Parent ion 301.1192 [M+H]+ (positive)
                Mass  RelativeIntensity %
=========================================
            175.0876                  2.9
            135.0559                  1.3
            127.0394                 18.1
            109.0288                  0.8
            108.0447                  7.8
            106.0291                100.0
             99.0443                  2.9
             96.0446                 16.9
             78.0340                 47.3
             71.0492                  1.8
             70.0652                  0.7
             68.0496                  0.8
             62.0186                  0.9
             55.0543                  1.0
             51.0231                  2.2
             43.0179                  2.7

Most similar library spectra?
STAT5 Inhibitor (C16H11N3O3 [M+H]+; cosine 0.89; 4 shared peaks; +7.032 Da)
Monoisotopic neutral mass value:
300.1110
Which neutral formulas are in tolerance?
C13H17FN2O5 (-0.8 ppm), C13H23ClF2OS (-2.3 ppm), C16H16N2O4 (+3.1 ppm), C14H18F2N2OS (+3.8 ppm), C10H18F2N2O6 (-4.6 ppm); 18 CHNOPSFCl formulas within 5 ppm
Give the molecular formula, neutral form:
C16H16N2O4
What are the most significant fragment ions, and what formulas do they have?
127.0394 C6H7O3+; 106.0291 C6H4NO+; 78.0340 C5H4N+
Can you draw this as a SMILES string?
Cc1cc(OC2CCN(C(=O)c3cccnc3)C2)cc(=O)o1
Instrument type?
Orbitrap ID-X
Which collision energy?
NCE 60
